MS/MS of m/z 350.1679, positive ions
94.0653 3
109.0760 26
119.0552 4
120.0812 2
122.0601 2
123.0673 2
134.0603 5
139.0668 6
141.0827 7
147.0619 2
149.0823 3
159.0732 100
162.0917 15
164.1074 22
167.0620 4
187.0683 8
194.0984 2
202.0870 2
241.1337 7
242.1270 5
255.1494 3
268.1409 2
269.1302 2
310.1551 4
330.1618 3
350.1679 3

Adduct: [M+H]+
Candidate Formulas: C18H21F2N3O2 (+1.3 ppm), C15H22F3N3O3 (-2.0 ppm), C10H20FN9O4 (-4.6 ppm); 52 CHNOPSFCl formulas within 10 ppm
Formula: C18H21F2N3O2
Groups: amide; benzene ring; pyrazole
Smiles: Cc1ccc2c(c1)OC(C)CN2C(=O)Cc1c(C)nn(C(F)F)c1C
Instrument: Bruker timsTOF Pro 2
Collision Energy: 40 eV
Ccs: 182.2
